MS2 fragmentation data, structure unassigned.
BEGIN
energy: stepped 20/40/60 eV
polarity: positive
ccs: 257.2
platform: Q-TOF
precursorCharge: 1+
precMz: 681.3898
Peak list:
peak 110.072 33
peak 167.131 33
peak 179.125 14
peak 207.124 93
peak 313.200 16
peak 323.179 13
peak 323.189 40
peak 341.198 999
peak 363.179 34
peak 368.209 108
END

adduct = [2M+H]+
formula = C19H24N4O2
smiles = C1Cc2ccc(OCC(=O)N3CCC(c4nncn4C)CC3)cc2C1
